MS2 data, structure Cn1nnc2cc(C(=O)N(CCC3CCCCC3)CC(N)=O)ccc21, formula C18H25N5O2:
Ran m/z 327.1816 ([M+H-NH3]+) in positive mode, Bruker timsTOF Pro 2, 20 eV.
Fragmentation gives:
Weak: 132.0450 191.0928 [C9H11N4O+]
Medium: 203.0932 [C10H11N4O+] 299.1869 [C17H23N4O+] 327.1814 [C18H23N4O2+]
Strong: 160.0512 [C8H6N3O+]
Ion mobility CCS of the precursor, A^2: 182.4
